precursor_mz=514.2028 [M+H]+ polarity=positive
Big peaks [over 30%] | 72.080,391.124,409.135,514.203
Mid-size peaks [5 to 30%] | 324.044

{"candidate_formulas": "C20H33F2N3O8S (-0.2 ppm), C22H38F2NO4PS2 (+1.4 ppm), C27H27N7O2S (+1.6 ppm), C18H38F2NO9PS (-3.5 ppm), C23H33ClFN5O3S (-4.2 ppm); 164 CHNOPSFCl formulas within 5 ppm", "formula": "C27H27N7O2S", "class": "Organoheterocyclic compounds > Diazanaphthalenes > Naphthyridines", "smiles": "Cc1cnc(CNC(=O)c2c(=O)c3ccc(N4CCCN(C)CC4)nc3n3c2sc2ccccc23)cn1", "instrument": "Orbitrap ID-X", "collision_energy": "NCE 20/30/60 merged"}
